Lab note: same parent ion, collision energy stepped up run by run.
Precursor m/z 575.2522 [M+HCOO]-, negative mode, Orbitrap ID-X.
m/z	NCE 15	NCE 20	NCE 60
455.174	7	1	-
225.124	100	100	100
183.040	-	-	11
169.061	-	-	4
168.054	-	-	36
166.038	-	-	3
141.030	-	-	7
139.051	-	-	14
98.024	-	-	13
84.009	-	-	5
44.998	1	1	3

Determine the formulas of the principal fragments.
225.124 C11H17N2O3-; 168.054 C7H8N2O3-; 139.051 C6H7N2O2-; 98.024 C4H4NO2-
What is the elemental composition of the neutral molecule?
C27H38N4O5S
Can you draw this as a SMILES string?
Cc1ncsc1-c1ccc(CNC(=O)C2CC(O)CN2C(=O)C(NC(=O)OC(C)(C)C)C(C)(C)C)cc1
Annotated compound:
(S,R,S)-AHPC-Boc
